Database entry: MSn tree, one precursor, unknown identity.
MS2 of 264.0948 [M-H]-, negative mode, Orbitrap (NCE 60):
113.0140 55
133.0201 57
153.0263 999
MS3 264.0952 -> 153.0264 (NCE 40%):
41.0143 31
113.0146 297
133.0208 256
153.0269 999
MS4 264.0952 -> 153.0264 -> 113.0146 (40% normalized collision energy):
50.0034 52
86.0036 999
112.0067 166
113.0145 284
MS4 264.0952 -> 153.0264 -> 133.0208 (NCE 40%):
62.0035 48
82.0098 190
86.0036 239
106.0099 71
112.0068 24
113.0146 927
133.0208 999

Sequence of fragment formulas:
C13H12F2N3O- -(C6H9NO)-> C7H3F2N2- -(F2H2)-> C7HN2-
C13H12F2N3O- -(C6H9NO)-> C7H3F2N2- -(FH)-> C7H2FN2-
1. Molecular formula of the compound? C13H13F2N3O
2. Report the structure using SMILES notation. O=C(CCn1cnc2cc(F)c(F)cc21)NC1CC1
